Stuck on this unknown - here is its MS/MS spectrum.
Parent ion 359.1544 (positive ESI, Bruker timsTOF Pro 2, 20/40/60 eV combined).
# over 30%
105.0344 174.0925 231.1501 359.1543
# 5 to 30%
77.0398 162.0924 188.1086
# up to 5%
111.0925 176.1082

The [M+H]+ assignment implies a neutral mass of 359.1544 - 1.0073 = 358.1471 Da.
We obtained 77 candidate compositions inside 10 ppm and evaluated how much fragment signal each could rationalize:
C11H22N10S2 +0.3 ppm, 100%
C13H17F3N8O -1.7 ppm, 100%
C12H21F3N4O5 +2.0 ppm, 100%
C18H22N4O2S +2.2 ppm, 100%
C14H22N4O7 -4.8 ppm, 100%
The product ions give C18H22N4O2S and C11H22N10S2 the same support; formula: C18H22N4O2S (+2.2 ppm, RDBE 10).
With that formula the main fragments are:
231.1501 C14H19N2O+, loss of C4H4N2OS
188.1086 C12H14NO+, loss of C6H9N3OS
176.1082 C11H14NO+, loss of C7H9N3OS
174.0925 C11H12NO+, loss of C7H11N3OS
162.0924 C10H12NO+, loss of C8H11N3OS
105.0344 C7H5O+, loss of C11H18N4OS; benzoyl
77.0398 C6H5+, loss of C12H18N4O2S; phenyl
We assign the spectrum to 2-(4-benzoyl-1,4-diazepan-1-yl)-N-(1,3-thiazol-2-yl)propanamide, formula C18H22N4O2S, SMILES O=C(Nc1nccs1)C(C)N1CCCN(C(=O)c2ccccc2)CC1.
